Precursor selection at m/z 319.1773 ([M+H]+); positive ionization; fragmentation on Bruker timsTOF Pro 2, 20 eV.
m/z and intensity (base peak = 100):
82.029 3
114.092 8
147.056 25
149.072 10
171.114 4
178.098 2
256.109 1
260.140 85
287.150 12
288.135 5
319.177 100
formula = C16H22N4O3
smiles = CNC(=O)C1(COC)CCCN1C(=O)c1cnc(C2CC2)nc1
